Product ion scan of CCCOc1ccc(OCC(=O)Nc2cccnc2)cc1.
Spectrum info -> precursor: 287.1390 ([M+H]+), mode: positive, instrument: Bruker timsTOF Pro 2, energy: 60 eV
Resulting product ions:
135.0562[1.000] "C7H7N2O+",107.0612[0.443] "C6H7N2+",94.0535[0.356] "C5H6N2+",110.0373[0.065] "C6H6O2+",80.0509[0.052] "C5H6N+",121.0410[0.044] "C6H5N2O+",93.0582[0.043],93.0457[0.036] "C5H5N2+"
